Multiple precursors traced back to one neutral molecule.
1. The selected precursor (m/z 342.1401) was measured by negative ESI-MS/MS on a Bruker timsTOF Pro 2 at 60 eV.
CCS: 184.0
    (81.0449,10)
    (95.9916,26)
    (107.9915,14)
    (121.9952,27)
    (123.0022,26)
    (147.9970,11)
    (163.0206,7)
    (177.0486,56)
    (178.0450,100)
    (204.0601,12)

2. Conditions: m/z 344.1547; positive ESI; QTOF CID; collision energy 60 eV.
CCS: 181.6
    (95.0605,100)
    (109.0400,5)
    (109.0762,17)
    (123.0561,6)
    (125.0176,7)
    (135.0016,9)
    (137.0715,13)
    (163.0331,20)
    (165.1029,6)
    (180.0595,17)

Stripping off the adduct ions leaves 343.1474 from 342.1401 as [M-H]-; 343.1474 from 344.1547 as [M+H]+.
1. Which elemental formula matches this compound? C17H21N5OS
2. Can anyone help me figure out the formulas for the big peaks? from the [M+H]+ precursor, 180.0595 C8H10N3S+; 163.0331 C8H7N2S+; 137.0715 C7H9N2O+; 109.0762 C6H9N2+; 95.0605 C5H7N2+
3. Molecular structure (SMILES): CCc1nc(NC2CCCOC2c2cnn(C)c2)c2ccsc2n1
